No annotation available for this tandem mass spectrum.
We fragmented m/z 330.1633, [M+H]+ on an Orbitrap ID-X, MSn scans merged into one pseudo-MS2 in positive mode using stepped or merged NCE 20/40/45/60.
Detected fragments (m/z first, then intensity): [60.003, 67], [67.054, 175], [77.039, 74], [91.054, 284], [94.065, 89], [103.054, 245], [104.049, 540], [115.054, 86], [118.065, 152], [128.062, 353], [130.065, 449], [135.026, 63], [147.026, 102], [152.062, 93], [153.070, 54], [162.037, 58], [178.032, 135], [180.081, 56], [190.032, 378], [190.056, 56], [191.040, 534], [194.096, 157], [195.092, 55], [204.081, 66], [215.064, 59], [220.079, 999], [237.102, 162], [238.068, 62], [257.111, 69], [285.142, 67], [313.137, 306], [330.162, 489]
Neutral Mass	329.1562
Precursor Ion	C18H24N3OS+
Fragments	313.137 C18H21N2OS+; 285.142 C17H21N2S+; 257.111 C15H17N2S+; 238.068 C15H12NS+; 220.079 C12H14NOS+; 94.065 C6H8N+; 77.039 C6H5+; 67.054 C5H7+
Neutral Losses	H3N (ammonia) to 313.137; CH3NO (formamide (or NH3 + CO)) to 285.142
Diagnostic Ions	77.039 = phenyl
Formula	C18H23N3OS
Rdbe	9
Groups	amide, benzene ring, piperidine, thiazole
Smiles	CCCc1sc(N2CCCC(C(N)=O)C2)nc1-c1ccccc1
